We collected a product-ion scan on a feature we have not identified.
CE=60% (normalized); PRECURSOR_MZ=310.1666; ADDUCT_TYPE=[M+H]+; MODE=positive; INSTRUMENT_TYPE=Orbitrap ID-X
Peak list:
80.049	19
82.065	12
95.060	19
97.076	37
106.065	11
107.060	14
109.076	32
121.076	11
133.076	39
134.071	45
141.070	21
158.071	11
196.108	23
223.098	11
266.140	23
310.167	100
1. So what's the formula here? C17H19N5O
2. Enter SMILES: Cc1ccc(-c2nc3nc(C)cc(N4CCOCC4)n3n2)cc1
